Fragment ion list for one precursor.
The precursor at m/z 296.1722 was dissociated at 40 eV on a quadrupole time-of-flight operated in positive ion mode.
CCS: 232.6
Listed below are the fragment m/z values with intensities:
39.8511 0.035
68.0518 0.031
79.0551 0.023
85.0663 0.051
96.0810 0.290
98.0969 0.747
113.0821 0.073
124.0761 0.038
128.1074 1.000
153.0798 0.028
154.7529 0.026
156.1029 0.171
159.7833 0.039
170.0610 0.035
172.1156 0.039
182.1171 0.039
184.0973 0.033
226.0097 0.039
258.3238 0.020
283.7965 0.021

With [M+H]+ as the ion type, we get M = 296.1722 - 1.0073 = 295.1649.
A 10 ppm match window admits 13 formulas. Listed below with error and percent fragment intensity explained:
C13H21N5O3 +1.6 ppm, 90%
C10H22FN5O4 -2.2 ppm, 86%
C11H23F2N5S +2.4 ppm, 82%
C11H26N3O4P -4.0 ppm, 85%
C10H25N5O3S -9.8 ppm, 88%
Fragment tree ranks C13H21N5O3 first (+1.6 ppm, RDBE 6).
Annotated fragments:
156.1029 C8H14NO2+, loss of C5H8N4O
128.1074 C7H14NO+, loss of C6H8N4O2
124.0761 C7H10NO+, loss of C6H12N4O2
113.0821 C4H9N4+, loss of C9H13NO3
98.0969 C6H12N+, loss of C7H10N4O3
96.0810 C6H10N+, loss of C7H12N4O3
85.0663 C5H9O+, loss of C8H13N5O2
The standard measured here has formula C13H21N5O3 and structure COC1CCCCN(CC(=O)Nc2nc(C)n(C)n2)C1=O.
